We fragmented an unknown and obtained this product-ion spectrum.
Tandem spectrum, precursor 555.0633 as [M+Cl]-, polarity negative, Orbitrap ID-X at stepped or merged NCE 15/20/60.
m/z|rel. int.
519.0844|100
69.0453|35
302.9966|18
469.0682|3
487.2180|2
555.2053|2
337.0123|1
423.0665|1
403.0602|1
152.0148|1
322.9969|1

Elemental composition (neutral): C21H18ClF5N4O4. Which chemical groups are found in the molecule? amide; alcohol; benzene ring; trifluoromethyl; aryl fluoride; aryl chloride. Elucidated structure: CCn1c(CO)nn(-c2cc(OC(C)C(F)(F)F)c(C(=O)Nc3c(F)cccc3Cl)cc2F)c1=O.
